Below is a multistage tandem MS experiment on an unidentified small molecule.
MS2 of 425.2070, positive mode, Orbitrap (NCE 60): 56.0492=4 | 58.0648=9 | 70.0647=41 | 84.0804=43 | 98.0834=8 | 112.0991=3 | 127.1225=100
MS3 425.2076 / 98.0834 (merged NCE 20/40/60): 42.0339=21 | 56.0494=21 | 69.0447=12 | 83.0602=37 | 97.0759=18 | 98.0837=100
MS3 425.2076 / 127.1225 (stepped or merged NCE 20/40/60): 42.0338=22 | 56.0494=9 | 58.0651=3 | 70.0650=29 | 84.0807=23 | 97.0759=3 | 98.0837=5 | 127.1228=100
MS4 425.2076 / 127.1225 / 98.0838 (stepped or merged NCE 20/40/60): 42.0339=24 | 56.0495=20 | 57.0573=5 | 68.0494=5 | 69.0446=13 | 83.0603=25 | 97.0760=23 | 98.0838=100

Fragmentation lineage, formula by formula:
C24H29N2O5+, minus C19H19O5 gives C5H10N2+
C24H29N2O5+, minus C17H14O5 gives C7H15N2+, minus C2H5 gives C5H10N2+
1. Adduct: [M+H]+
2. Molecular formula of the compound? C24H28N2O5
3. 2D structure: COc1ccc(-c2coc3cc(OCCN4CCN(C)CC4)ccc3c2=O)cc1OC
